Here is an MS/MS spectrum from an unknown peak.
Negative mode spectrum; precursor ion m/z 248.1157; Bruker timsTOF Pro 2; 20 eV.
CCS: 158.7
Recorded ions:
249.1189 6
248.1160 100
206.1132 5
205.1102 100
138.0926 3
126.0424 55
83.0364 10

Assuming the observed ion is [M-H]-, M is 248.1157 + 1.0073 = 249.1230 Da.
Mass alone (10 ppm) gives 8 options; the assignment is C11H15N5O2, error +1.6 ppm, RDBE 7.
Assign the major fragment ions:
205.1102 C10H13N4O-, loss of isocyanic acid (CHNO)
126.0424 C3H4N5O-, loss of C8H10O
83.0364 C2H3N4-, loss of C9H11NO2
Everything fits 4-[2-(cyclohex-2-en-1-yl)acetamido]-1H-1,2,3-triazole-5-carboxamide, C11H15N5O2, SMILES NC(=O)c1[nH]nnc1NC(=O)CC1C=CCCC1.
